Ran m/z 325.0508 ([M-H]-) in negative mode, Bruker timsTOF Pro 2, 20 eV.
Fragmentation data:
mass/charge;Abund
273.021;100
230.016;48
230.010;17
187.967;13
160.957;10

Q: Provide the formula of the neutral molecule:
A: C15H16Cl2N2O2
Q: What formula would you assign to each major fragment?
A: 273.021 C11H11Cl2N2O2-; 230.016 C10H10Cl2NO-; 187.967 C7H4Cl2NO-; 160.957 C6H3Cl2O-
Q: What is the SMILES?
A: c1cc(Cl)c(Cl)c2c1C(NC(=O)NCCC#C)CCCO2
